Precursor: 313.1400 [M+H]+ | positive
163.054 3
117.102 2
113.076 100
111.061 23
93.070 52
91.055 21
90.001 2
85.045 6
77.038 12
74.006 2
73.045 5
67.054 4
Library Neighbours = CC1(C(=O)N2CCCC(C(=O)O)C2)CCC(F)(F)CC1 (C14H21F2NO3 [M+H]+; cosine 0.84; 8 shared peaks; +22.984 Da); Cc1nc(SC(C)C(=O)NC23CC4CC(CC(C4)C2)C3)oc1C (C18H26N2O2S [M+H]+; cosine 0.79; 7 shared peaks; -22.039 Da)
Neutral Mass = 312.1319
Formula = C12H22F2N2O3S
Rdbe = 2
Smiles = CCNC(=O)C(C)NS(=O)(=O)CC1CCC(F)(F)CC1
Instrument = Bruker timsTOF Pro 2
Collision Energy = 40 eV
Ccs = 174.5
